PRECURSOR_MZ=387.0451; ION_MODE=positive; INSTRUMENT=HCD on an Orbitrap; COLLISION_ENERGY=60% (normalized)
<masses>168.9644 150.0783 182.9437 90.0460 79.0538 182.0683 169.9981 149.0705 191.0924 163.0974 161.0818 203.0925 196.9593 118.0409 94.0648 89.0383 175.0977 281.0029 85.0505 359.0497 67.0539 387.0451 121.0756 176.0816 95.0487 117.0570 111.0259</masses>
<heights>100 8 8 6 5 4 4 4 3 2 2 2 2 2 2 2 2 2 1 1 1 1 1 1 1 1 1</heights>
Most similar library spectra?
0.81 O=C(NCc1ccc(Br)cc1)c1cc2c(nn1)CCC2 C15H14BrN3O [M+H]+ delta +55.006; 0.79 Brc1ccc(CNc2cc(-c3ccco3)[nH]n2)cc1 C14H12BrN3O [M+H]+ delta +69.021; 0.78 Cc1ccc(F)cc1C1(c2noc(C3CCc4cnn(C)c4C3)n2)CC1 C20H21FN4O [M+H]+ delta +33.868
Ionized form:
[M+H]+
What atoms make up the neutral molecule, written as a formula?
C17H15BrN4O2
If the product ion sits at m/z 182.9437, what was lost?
C10H12N4O
Number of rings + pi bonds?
12
Putative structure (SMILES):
O=C(Cn1c2c(c(=O)n3ncnc13)CCCC2)c1ccc(Br)cc1
